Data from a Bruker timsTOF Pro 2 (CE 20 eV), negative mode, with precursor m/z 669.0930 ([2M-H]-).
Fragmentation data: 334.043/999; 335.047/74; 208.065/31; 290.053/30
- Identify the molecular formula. C12H17NO6S2
- Any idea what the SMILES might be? COCCC1COCCN1S(=O)(=O)c1cc(C(=O)O)cs1
